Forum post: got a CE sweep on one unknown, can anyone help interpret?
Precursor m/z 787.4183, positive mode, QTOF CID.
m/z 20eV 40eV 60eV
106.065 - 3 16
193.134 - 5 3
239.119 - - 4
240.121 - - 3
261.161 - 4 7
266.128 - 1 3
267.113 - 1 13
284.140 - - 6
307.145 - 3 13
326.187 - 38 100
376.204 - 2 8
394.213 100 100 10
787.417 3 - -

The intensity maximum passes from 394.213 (C23H28N3O3+) at low energy to 326.187 (C19H24N3O2+) at high energy.
ADDUCT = [2M+H]+
FRAGMENTS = 394.213 C23H28N3O3+; 326.187 C19H24N3O2+; 307.145 C19H19N2O2+; 267.113 C16H15N2O2+; 106.065 C7H8N+
FORMULA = C23H27N3O3
SMILES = c1cc(CC(=O)NC(C)C)ccc1NC(=O)Cc1ccc(NC(=O)C2CC2)cc1
